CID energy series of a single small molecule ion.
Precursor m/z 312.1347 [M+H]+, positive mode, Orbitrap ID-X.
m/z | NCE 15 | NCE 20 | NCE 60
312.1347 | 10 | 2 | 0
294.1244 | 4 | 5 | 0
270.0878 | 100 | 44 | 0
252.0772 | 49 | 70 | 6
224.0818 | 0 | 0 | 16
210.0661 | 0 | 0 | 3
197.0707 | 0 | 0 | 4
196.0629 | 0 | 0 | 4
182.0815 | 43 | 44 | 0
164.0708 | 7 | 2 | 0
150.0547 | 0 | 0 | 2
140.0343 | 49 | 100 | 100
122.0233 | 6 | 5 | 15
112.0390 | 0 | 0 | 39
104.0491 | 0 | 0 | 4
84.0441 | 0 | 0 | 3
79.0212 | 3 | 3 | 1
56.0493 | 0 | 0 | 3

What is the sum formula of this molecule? C17H17N3O3. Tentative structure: CC(C)Oc1ncccc1C(=O)Nc1ccc2c(c1)CC(=O)N2.
